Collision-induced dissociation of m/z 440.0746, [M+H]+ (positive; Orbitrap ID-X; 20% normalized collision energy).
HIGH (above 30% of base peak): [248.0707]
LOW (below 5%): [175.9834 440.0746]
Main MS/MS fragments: 248.0707 C16H10NO2+
Write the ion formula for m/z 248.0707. C16H10NO2+
Lost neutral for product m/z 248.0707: C5H8N2O2S2
Predicted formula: C21H17N3O4S2
Substructures: amide; sulfonamide; benzene ring; thiophene
In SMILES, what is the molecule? NS(=O)(=O)c1ccc(CNC(=O)c2ccccc2-c2ncc(-c3ccccc3)o2)s1
